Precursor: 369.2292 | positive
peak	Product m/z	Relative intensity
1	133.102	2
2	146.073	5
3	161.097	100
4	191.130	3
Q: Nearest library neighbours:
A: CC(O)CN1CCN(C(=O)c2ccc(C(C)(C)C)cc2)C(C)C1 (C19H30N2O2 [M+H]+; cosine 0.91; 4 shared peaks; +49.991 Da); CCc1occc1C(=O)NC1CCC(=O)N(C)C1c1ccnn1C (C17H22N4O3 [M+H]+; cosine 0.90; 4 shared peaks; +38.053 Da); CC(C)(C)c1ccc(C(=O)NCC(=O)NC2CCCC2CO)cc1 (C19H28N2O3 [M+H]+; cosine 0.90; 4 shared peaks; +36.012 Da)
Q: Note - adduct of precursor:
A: [M+H]+
Q: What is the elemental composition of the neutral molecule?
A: C21H28N4O2
Q: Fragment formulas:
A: 161.097 C11H13O+
Q: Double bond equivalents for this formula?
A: 10
Q: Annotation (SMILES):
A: CC(=O)Nc1c[nH]nc1C1CCCN(C(=O)c2ccc(C(C)(C)C)cc2)C1
Q: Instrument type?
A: Bruker timsTOF Pro 2
Q: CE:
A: 40 eV
Q: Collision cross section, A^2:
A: 196.6
